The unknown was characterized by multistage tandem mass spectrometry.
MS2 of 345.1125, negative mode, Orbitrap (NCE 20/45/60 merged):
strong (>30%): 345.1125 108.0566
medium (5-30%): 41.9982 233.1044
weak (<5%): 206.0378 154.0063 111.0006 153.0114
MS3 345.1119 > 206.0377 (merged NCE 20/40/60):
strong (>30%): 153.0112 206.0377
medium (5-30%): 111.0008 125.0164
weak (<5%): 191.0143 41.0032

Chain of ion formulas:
C17H18ClN4O2- -(C6H9N3O)-> C11H9ClNO-
- What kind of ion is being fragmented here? [M-H]-
- Molecular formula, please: C17H19ClN4O2
- Report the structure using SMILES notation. Clc1ccc(C(=O)NC2CCOCC2Nc2ccnc(C)n2)cc1
- Compound: 4-chloro-N-[(3S,4S)-3-[(2-methylpyrimidin-4-yl)amino]oxan-4-yl]benzamide
